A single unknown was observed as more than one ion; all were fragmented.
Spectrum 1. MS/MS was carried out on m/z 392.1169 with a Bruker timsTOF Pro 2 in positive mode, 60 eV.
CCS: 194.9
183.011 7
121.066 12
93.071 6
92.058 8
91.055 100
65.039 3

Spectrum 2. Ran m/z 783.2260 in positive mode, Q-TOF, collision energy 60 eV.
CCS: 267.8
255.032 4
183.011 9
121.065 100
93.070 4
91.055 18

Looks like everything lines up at 391.1096 from 392.1169 as [M+H]+; 391.1094 from 783.2260 as [2M+H]+ neutral.
{"formula": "C19H21NO6S", "fragments": "from the [M+H]+ precursor, 183.011 C8H7O3S+; 121.066 C8H9O+; 93.071 C7H9+; 91.055 C7H7+; 65.039 C5H5+", "smiles": "COc1ccccc1CNC(=O)CCS(=O)(=O)c1ccc2c(c1)OCCO2"}
